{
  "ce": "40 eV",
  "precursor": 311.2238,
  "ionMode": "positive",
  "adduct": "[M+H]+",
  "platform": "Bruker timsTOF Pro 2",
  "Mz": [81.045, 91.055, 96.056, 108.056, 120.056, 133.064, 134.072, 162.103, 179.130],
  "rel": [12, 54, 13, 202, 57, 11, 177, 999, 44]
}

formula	C19H26N4
fragments	179.130 C9H15N4+, 162.103 C9H12N3+, 134.072 C7H8N3+, 120.056 C6H6N3+, 108.056 C5H6N3+
groups	secondary amine; benzene ring; piperidine
smiles	C1CC(NCC(C)(C)c2ccccc2)CN(c2cccnn2)C1
